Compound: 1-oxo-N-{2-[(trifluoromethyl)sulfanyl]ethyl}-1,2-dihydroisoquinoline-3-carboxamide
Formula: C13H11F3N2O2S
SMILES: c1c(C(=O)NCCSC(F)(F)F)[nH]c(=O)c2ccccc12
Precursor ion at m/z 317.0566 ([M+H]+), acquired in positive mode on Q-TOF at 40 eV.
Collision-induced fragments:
89.039 117
117.034 45
144.045 999 C9H6NO+
172.040 53
